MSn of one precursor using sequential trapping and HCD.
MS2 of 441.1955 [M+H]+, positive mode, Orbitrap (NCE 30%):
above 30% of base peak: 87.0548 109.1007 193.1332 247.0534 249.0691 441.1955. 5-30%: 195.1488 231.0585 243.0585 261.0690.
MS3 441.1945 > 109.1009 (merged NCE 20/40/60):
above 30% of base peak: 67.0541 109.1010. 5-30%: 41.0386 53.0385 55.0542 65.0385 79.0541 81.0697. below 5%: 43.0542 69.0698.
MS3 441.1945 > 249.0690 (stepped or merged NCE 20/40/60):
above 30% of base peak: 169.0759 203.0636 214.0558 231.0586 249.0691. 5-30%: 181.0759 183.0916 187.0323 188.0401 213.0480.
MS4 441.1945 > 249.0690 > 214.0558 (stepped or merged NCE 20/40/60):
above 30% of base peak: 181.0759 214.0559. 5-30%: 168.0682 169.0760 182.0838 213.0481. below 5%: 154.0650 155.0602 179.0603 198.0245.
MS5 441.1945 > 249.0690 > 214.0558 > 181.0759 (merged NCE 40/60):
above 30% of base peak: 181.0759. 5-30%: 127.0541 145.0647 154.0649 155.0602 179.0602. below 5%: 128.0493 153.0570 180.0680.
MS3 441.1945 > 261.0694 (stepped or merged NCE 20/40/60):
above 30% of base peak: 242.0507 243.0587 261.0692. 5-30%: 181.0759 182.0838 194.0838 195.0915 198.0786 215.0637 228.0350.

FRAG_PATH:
C23H29N4O3S+ -(C15H16N4O3S)-> C8H13+
C23H29N4O3S+ -(C11H16N2O)-> C12H13N2O2S+ -(H3O2)-> C12H10N2S+ -(HS)-> C12H9N2+
C23H29N4O3S+ -(C10H16N2O)-> C13H13N2O2S+
Question: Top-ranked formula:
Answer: C23H28N4O3S
Question: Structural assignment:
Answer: Cc1ccc(N2CN(CC(=O)NCCC3=CCCCC3)S(=O)(=O)c3cccnc32)cc1
